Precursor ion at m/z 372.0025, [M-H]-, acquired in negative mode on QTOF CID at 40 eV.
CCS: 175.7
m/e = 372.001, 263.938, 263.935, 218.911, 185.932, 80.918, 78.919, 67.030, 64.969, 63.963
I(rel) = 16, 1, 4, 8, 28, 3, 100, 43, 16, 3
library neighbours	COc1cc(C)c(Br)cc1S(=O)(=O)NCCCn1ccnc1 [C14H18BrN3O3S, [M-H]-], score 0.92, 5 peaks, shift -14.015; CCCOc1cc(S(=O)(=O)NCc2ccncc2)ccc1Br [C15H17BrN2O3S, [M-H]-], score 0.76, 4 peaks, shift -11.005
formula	C13H16BrN3O3S
precursor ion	C13H15BrN3O3S-
fragments	78.919 Br-; 67.030 C3H3N2-; 64.969 HO2S-
smiles	COc1ccc(Br)cc1S(=O)(=O)NCCCn1ccnc1
